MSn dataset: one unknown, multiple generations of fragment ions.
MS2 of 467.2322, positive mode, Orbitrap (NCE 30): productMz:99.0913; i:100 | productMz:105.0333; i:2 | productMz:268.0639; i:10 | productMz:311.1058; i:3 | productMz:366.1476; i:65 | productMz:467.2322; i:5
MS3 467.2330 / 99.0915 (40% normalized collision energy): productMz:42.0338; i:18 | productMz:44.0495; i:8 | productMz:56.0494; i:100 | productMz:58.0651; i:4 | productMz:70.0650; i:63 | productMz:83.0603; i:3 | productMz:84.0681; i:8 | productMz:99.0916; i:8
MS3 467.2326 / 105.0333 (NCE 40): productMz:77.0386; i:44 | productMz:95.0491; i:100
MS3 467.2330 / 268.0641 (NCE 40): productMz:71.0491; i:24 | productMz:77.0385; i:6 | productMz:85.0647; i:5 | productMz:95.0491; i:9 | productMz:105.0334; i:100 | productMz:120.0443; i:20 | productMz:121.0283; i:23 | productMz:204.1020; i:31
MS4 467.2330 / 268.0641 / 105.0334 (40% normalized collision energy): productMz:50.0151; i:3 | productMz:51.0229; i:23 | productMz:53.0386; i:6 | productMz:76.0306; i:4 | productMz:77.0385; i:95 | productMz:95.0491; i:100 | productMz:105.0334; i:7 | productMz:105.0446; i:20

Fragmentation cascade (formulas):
C22H35N4O5S+, minus C17H24N2O5S gives C5H11N2+
C22H35N4O5S+, minus C15H30N4O4S gives C7H5O+
C22H35N4O5S+, minus C10H21N3O gives C12H14NO4S+, minus C5H9NO3S gives C7H5O+
ADDUCT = [M+H]+
FORMULA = C22H34N4O5S
SMILES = O=C(CN1CCN(C(=O)c2ccc(S(=O)(=O)NCC3CCCO3)cc2)CC1)NC(C)CC
